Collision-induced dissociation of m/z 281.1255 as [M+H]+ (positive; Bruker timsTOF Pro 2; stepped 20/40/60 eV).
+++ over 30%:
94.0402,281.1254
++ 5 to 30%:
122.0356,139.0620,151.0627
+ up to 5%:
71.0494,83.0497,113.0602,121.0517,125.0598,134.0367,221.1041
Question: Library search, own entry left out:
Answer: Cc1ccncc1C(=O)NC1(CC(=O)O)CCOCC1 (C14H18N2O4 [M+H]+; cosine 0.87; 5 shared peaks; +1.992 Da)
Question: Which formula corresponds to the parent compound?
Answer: C12H16N4O4
Question: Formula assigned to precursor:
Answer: C12H17N4O4+
Question: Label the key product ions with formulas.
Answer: 151.0627 C6H7N4O+; 139.0620 C5H7N4O+; 122.0356 C5H4N3O+; 94.0402 C4H4N3+; 83.0497 C5H7O+
Question: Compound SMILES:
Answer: Nc1nccnc1C(=O)NC1(CC(=O)O)CCOCC1
